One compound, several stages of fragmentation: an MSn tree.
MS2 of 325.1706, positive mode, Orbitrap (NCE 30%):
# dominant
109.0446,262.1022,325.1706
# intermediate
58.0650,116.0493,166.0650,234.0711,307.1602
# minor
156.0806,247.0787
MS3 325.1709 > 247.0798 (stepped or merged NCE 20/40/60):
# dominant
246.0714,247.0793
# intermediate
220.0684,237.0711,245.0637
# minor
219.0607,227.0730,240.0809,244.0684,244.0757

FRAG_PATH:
C20H22FN2O+ -(C3H12NO)-> C17H10FN+
Q: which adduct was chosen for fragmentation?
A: [M+H]+
Q: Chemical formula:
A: C20H21FN2O
Q: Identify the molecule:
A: Escitalopram
Q: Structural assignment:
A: c12cc(C#N)ccc1C(CCCN(C)C)(c1ccc(F)cc1)OC2
